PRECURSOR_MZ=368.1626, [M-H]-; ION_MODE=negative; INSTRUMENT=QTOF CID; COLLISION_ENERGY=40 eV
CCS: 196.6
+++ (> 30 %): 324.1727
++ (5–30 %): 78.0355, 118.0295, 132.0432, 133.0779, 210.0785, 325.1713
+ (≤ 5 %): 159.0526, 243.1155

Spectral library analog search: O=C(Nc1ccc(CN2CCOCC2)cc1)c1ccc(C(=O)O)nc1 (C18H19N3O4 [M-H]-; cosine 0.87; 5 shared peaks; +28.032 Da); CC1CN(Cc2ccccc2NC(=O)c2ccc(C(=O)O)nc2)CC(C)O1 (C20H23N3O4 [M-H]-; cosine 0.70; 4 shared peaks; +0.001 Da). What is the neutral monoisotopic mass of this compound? 369.1689. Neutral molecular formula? C20H23N3O4. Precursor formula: C20H22N3O4-. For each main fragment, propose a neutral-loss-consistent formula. 324.1727 C19H22N3O2-; 133.0779 C8H9N2-; 118.0295 C7H4NO-; 78.0355 C5H4N-. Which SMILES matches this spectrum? O=C(Nc1cccc(CN2CCC(CO)CC2)c1)c1ccc(C(=O)O)nc1.
